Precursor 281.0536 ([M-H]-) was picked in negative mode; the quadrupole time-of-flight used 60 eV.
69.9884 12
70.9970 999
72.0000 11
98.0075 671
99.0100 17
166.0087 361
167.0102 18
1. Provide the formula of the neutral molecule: C11H14N4OS2
2. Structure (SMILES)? Cc1ncsc1C(=O)Nc1nnc(C(C)(C)C)s1
